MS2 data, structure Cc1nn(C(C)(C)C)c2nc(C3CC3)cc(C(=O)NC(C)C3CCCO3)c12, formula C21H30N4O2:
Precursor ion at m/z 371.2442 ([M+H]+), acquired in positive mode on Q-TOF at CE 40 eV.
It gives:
99.081 3 C6H11O+
172.088 14 C10H10N3+
173.095 8
174.103 11 C10H12N3+
200.082 24 C11H10N3O+
217.109 16 C11H13N4O+
218.104 3
315.182 100 C17H23N4O2+
